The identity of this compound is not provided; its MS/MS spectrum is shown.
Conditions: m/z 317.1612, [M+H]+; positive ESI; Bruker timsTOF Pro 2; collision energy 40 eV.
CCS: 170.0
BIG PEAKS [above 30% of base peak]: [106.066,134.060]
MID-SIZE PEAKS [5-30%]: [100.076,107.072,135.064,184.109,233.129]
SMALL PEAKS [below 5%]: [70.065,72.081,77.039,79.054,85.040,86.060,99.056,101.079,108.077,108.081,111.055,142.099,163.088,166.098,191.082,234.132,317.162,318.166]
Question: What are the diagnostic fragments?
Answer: 100.076 = methylene-morpholinium
Question: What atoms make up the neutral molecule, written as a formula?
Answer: C16H20N4O3
Question: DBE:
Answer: 9
Question: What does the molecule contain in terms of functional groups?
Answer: amide, pyridine, morpholine
Question: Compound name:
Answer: 1-[(2R,6R)-2-methyl-6-(5-methyl-1,3,4-oxadiazol-2-yl)morpholin-4-yl]-2-(6-methylpyridin-3-yl)ethan-1-one
Question: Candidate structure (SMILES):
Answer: Cc1ccc(CC(=O)N2CC(C)OC(c3nnc(C)o3)C2)cn1
